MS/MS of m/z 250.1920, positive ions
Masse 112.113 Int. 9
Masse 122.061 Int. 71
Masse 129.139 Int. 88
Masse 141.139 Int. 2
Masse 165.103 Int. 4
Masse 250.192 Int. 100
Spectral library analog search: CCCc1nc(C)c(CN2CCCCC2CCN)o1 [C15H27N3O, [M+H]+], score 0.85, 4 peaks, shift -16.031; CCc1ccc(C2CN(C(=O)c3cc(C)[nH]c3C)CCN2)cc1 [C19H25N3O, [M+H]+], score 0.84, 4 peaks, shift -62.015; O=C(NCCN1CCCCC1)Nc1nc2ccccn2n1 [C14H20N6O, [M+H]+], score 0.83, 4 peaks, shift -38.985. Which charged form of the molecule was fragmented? [M+H]+. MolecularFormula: C14H23N3O. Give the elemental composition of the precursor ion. C14H24N3O+. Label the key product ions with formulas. 129.139 C7H17N2+, 122.061 C7H8NO+, 112.113 C7H14N+. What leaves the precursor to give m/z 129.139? C7H7NO. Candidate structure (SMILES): Cc1ccc(O)c(CN2CCN(C)CC2(C)C)n1. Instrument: Bruker timsTOF Pro 2. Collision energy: 20 eV. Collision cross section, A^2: 157.1.
